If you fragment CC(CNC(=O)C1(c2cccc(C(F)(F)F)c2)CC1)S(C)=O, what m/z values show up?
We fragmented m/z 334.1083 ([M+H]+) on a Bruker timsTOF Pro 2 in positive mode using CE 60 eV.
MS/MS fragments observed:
mz,intensity
115.055,165
116.062,317
145.045,366
159.042,53
164.043,279
165.051,999
183.042,80
185.058,130
